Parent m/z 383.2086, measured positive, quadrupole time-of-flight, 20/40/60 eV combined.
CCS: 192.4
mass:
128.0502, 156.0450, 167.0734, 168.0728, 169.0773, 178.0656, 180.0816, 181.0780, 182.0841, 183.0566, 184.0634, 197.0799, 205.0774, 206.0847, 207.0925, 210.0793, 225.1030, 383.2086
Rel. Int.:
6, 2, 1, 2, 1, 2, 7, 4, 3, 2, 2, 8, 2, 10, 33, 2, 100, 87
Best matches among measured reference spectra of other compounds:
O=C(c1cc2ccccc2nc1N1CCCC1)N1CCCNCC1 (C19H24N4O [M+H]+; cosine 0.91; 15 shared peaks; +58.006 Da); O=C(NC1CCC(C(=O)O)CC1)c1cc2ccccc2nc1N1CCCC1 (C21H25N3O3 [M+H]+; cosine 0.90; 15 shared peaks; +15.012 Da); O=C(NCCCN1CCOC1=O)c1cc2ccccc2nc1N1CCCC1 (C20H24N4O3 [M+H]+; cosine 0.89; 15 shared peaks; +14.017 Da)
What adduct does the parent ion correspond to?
[M+H]+
Proposed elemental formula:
C21H26N4O3
What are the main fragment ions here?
225.1030 C14H13N2O+, 207.0925 C14H11N2+, 206.0847 C14H10N2+, 181.0780 C12H9N2+, 180.0816 C13H10N+, 128.0502 C9H6N+
What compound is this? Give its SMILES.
C1CCN(C(=O)OC)CC1NC(=O)c1cc2ccccc2nc1N1CCCC1
